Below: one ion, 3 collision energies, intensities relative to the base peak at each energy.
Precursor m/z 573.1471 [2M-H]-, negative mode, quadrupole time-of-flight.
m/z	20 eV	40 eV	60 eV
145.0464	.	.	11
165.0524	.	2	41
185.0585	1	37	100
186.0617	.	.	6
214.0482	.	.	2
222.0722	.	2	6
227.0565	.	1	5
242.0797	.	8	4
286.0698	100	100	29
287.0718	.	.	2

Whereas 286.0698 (C13H11F3NO3-) is the most intense fragment under gentle conditions, 185.0585 (C10H8F3-) prevails under harsh ones.
- what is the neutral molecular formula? C13H12F3NO3
- Name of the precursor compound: rac-(2R,3R)-1-methyl-5-oxo-2-[4-(trifluoromethyl)phenyl]pyrrolidine-3-carboxylic acid
- Enter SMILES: CN1C(=O)CC(C(=O)O)C1c1ccc(C(F)(F)F)cc1
